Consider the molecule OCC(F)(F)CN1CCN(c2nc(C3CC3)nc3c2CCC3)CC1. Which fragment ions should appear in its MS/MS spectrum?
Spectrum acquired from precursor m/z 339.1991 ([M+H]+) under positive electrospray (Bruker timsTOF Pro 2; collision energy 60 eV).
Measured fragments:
S (above 30% of base peak): [202.134 [C12H16N3+], 188.119 [C11H14N3+], 175.121, 174.108, 161.108 [C10H13N2+], 159.092 [C10H11N2+], 123.092]
M (5-30%): [204.107, 173.101, 150.073 [C6H10F2NO+], 135.092, 133.077 [C8H9N2+], 121.077 [C7H9N2+], 109.077, 108.077, 107.062, 106.066, 95.031 [C3H5F2O+], 94.066, 80.050]
Ion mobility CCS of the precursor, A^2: 184.8
